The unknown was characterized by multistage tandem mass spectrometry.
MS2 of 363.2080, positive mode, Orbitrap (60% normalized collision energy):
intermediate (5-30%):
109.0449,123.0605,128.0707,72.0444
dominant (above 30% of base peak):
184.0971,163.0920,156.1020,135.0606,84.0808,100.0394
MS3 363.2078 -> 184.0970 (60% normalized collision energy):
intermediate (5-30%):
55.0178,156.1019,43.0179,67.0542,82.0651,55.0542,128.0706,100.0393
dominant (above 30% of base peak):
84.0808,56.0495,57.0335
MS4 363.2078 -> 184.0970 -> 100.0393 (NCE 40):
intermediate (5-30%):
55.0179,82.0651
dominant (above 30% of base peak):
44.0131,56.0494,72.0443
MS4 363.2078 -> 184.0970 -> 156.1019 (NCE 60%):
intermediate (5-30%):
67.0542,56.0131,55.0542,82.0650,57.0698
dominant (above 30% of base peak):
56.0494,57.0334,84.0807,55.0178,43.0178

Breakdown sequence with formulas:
C20H28FN2O3+ -(C11H14FN)-> C9H14NO3+ -(C5H8O)-> C4H6NO2+
C20H28FN2O3+ -(C11H14FN)-> C9H14NO3+ -(CO)-> C8H14NO2+
Question: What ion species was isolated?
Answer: [M+H]+
Question: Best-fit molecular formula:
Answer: C20H27FN2O3
Question: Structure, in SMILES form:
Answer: CC1Cc2cc(F)ccc2C(C)N1C(=O)CCC(=O)N1CCC(O)CC1
